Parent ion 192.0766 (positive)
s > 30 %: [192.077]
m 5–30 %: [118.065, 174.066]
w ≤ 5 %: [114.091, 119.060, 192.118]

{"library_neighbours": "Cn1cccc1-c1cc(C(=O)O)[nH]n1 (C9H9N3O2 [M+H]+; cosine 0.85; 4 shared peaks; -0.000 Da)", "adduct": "[M+H]+", "neutral_mass": "191.0695", "formula": "C9H9N3O2", "neutral_losses": "H2O (water) to 174.066", "groups": "carboxylic acid; pyrazole", "smiles": "Cn1ccc(-c2cc(C(=O)O)[nH]n2)c1", "instrument": "Orbitrap ID-X", "collision_energy": "NCE 20%"}
